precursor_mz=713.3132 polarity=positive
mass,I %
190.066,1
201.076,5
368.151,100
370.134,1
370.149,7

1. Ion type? [2M+Na]+
2. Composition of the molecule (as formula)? C17H23N5OS
3. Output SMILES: Cc1ccc(SCCNC(=O)NC2CCCn3nc(C)nc32)cc1
4. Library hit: 3-{2-methyl-5H,6H,7H,8H-[1,2,4]triazolo[1,5-a]pyridin-8-yl}-1-{2-[(4-methylphenyl)sulfanyl]ethyl}urea
5. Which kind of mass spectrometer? Bruker timsTOF Pro 2
6. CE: 20/40/60 eV combined
7. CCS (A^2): 260.0
